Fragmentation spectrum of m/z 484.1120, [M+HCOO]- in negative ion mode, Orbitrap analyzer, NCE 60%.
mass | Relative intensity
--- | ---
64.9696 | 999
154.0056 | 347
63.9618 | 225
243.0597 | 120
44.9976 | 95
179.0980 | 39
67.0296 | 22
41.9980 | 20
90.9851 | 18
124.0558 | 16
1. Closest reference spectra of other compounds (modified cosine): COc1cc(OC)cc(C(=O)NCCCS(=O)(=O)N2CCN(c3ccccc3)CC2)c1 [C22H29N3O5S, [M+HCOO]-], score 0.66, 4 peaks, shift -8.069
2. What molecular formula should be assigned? C20H23ClFN3O3S
3. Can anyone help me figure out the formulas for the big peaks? 64.9696 HO2S-, 63.9618 O2S-
4. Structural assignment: O=C(NCCCS(=O)(=O)N1CCN(c2ccc(F)cc2)CC1)c1ccc(Cl)cc1
